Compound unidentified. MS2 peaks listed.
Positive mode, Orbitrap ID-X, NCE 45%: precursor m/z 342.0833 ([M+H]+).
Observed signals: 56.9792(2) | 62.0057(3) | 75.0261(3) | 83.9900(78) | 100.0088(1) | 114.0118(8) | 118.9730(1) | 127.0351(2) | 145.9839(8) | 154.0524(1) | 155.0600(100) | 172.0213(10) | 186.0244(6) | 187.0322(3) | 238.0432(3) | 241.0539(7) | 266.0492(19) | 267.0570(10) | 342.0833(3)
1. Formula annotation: C16H15N5S2
2. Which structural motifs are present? thioether, benzene ring, pyridine
3. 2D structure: CC(C)SCc1nnc2sc(-c3cccc4cccnc34)nn12
